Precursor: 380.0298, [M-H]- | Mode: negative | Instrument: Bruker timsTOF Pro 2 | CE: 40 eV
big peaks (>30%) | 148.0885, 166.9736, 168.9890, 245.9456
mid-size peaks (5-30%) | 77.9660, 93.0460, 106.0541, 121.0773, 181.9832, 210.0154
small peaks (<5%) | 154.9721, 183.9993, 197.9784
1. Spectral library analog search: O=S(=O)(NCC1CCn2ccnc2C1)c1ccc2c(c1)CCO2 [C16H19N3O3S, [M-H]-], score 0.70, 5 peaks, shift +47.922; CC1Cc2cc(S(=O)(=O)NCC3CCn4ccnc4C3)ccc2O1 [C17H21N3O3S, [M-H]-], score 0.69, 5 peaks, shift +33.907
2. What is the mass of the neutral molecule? 381.0372
3. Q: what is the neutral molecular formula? C16H16ClN3O2S2
4. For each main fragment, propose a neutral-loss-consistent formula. 245.9456 C8H5ClNO2S2-; 168.9890 C8H6ClS-; 148.0885 C8H10N3-; 121.0773 C7H9N2-; 77.9660 NO2S-
5. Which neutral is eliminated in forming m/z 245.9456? C8H10N2
6. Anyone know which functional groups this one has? sulfonamide; benzene ring; piperidine; thiophene; imidazole; aryl chloride
7. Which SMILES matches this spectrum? O=S(=O)(c1csc2ccc(Cl)cc12)N1CCCCC1c1ncc[nH]1
